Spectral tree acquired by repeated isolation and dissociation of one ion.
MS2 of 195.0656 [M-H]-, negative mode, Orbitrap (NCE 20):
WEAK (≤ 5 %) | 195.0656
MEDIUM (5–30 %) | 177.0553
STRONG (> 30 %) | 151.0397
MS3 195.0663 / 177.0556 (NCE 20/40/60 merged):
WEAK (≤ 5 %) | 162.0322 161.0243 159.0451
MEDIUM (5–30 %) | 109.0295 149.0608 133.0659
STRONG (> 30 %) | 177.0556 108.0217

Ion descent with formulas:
C10H11O4-, minus H2O gives C10H9O3-
formula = C10H12O4
smiles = C(C(=O)c1cc(O)ccc1O)C(C)O
